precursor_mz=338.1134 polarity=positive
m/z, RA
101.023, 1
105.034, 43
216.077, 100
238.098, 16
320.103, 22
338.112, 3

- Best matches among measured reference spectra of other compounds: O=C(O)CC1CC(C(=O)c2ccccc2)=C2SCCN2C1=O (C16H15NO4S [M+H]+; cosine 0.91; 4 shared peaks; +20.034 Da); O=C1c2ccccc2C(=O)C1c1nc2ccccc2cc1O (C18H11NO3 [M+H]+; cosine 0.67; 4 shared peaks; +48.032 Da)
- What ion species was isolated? [M+H]+
- What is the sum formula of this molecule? C18H15N3O4
- Assign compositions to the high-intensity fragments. 320.103 C18H14N3O3+, 238.098 C14H12N3O+, 216.077 C11H10N3O2+, 105.034 C7H5O+
- Structurally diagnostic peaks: 105.034 = benzoyl
- Proposed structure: O=C(O)CCC(=O)Nc1ccc2c(cnn2C(=O)c2ccccc2)c1
- Instrument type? Orbitrap ID-X
- Which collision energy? NCE 15%
